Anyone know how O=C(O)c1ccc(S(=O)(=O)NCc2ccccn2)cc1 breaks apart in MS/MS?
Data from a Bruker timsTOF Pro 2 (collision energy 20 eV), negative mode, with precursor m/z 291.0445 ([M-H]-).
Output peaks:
BEGIN PEAKS
* (139.9934, 2) "C6H4O2S-"
* (141.0018, 4) "C6H5O2S-"
* (156.0125, 23) "C6H6NO2S-"
* (171.0232, 7) "C6H7N2O2S-"
* (183.0925, 2)
* (247.0552, 100) "C12H11N2O2S-"
* (291.0456, 20) "C13H11N2O4S-"
END PEAKS
